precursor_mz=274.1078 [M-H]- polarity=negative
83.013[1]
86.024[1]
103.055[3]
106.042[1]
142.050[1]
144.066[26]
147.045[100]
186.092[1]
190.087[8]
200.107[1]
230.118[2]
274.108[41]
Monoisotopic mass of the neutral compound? 275.1158
Give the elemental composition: C15H17NO4
Molecular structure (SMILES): O=C(O)CC1CN(C(=O)C2Cc3ccccc32)CCO1
Instrument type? Orbitrap ID-X
Collision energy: 20% (normalized)
